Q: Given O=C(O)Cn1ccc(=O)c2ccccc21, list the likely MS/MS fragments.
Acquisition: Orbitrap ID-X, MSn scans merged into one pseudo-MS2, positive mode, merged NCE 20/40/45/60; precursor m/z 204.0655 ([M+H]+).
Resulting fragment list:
Major (30-100%): 130.0650 [C9H8N+] 204.0655 [C11H10NO3+] 159.0678 [C10H9NO+] 117.0572 [C8H7N+] 103.0541
Moderate (5-30%): 146.0599 [C9H8NO+] 77.0385 [C6H5+] 89.0385
